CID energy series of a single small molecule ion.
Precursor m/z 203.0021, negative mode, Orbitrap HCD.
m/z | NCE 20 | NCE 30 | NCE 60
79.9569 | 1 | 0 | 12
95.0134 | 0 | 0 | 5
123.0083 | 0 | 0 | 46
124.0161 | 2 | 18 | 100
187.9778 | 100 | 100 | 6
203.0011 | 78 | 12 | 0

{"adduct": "[M-H]-", "fragments": "187.9778 C6H4O5S-, 79.9569 O3S-", "formula": "C7H8O5S", "name": "4-hydroxy-3-methoxybenzenesulfonic acid", "smiles": "COc1cc(S(=O)(=O)O)ccc1O"}
